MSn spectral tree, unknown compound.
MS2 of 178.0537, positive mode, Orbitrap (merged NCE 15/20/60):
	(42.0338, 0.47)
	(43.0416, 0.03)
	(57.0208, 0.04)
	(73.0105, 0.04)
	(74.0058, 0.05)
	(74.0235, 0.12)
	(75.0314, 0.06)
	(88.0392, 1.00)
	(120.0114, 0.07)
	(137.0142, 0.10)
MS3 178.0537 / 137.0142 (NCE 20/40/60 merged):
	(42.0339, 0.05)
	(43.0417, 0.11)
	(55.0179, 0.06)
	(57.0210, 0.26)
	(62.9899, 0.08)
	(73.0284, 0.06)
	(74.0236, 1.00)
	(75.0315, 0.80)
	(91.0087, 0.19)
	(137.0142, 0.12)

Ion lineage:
C6H12NO3S+, minus C3H5 gives C3H7NO3S+
adduct	[M+H]+
formula	C6H11NO3S
class	Amino acids, peptides, and analogues
name	Alliin
smiles	C=CC[S+]([O-])CC(N)C(=O)O
main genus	Allium
